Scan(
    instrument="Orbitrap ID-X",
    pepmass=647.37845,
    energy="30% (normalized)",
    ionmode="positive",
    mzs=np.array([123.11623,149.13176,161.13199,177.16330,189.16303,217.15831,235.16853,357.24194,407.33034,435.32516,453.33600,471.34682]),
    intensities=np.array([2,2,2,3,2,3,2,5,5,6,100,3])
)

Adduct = [M+H]+
Candidate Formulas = C29H55Cl2F3N6O2 (-0.6 ppm), C36H54O10 (-0.8 ppm), C35H49F3N4O4 (+0.9 ppm), C34H60Cl2N2O3S (+1.6 ppm), C34H53F3O8 (+3.0 ppm); 206 CHNOPSFCl formulas within 5 ppm
Formula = C36H54O10
Fragments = 453.33600 C30H45O3+; 435.32516 C30H43O2+; 407.33034 C29H43O+
Class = Lipids and lipid-like molecules / Prenol lipids
Np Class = Terpenoids; Triterpenoids; Oleanane triterpenoids
Smiles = CC1(C(=O)O)CCC2(C)CCC3(C)C(=CC(=O)C4C5(C)CCC(OC6OC(C(=O)O)C(O)C(O)C6O)C(C)(C)C5CCC43C)C2C1
Name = Monoglucuronylglycyrrhetinic acid
